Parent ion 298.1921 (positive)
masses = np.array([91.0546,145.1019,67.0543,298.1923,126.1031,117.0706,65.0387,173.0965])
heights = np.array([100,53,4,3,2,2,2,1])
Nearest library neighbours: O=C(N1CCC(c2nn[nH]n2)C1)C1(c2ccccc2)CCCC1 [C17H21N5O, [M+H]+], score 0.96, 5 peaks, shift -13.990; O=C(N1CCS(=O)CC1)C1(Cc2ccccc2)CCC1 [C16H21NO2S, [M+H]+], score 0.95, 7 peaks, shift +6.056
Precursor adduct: [M+H]+
Formula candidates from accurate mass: C15H24FN3O2 (-1.5 ppm), C18H23N3O (+2.4 ppm), C16H28NO2P (-3.2 ppm); 15 CHNOPSFCl formulas within 10 ppm
Based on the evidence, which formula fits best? C18H23N3O
Peak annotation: 145.1019 C11H13+; 91.0546 C7H7+; 67.0543 C5H7+
What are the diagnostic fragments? 91.0546 = benzyl/tropylium
Number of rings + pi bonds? 9
functional_groups: amide; benzene ring; pyrazole
What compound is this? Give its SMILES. CCc1n[nH]c(NC(=O)C2(Cc3ccccc3)CCC2)c1C
Instrument: Bruker timsTOF Pro 2
Collision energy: 20/40/60 eV combined
Collision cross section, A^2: 165.6
